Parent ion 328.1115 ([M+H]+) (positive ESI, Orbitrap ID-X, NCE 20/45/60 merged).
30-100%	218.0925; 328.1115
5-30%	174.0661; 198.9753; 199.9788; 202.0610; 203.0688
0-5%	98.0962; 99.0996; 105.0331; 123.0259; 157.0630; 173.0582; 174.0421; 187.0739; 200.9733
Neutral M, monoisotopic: 327.1041. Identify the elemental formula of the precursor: C17H18N3O2S+. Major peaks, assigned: 218.0925 C11H12N3O2+; 203.0688 C10H9N3O2+; 202.0610 C10H8N3O2+; 174.0661 C9H8N3O+. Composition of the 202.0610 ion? C10H8N3O2+. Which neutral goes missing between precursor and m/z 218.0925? C6H6S. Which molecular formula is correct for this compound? C17H17N3O2S. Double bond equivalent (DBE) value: 11. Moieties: methoxy, aniline nitrogen, benzene ring, thiophene, pyrimidine. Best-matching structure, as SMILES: COc1cc2ncnc(N3CCc4sccc4C3)c2cc1OC.
